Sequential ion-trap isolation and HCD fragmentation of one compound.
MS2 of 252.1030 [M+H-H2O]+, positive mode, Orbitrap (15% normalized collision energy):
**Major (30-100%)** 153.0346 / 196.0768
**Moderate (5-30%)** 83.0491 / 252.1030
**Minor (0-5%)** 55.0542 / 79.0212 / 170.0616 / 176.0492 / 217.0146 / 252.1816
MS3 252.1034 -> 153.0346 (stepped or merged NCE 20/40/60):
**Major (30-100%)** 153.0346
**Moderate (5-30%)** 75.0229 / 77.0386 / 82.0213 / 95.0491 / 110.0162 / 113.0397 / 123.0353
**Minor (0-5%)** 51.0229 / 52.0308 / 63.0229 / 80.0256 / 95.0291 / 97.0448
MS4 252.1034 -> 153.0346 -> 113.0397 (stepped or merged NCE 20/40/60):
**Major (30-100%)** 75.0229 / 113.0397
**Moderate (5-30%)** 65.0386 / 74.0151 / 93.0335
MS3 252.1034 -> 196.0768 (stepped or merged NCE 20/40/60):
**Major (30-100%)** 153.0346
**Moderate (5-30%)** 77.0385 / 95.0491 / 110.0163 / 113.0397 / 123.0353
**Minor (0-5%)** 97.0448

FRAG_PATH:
C13H15FNO3+ -(C5H9NO)-> C8H6FO2+ -(C2O)-> C6H6FO+
C13H15FNO3+ -(C3H4O)-> C10H11FNO2+
Formula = C13H16FNO4
Smiles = COc1ccc(C(=O)NC(C)C(C)C(=O)O)c(F)c1
